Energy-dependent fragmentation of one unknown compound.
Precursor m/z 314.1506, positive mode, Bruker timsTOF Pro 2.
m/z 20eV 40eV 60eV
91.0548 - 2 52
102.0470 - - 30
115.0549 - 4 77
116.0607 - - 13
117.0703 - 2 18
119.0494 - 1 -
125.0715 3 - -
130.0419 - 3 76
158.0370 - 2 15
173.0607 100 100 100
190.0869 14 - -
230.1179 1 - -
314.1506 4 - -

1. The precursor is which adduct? [M+H]+
2. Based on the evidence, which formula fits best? C17H19N3O3
3. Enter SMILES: CCc1ccc2occ(C(=O)NC(C)(C)c3noc(C)n3)c2c1
